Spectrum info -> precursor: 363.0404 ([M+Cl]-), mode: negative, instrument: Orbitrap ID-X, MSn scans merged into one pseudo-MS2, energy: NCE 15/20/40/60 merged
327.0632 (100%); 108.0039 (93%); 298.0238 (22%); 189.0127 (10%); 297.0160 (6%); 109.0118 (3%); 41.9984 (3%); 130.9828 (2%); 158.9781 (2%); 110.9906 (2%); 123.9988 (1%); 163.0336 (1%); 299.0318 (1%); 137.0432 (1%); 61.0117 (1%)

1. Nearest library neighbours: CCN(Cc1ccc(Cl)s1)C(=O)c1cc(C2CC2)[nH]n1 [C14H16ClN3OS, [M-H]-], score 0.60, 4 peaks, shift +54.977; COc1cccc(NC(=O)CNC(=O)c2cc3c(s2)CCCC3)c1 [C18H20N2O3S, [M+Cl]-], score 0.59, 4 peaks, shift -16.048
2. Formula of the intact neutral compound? C17H16N2OS2
3. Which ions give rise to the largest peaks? 327.0632 C17H15N2OS2-, 298.0238 C15H10N2OS2-, 108.0039 C6H4S-
4. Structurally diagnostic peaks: 41.9984 = cyanate
5. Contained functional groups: amide; thioether; benzene ring; thiazole
6. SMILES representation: CCSc1cccc(C(=O)Nc2ccc3nc(C)sc3c2)c1
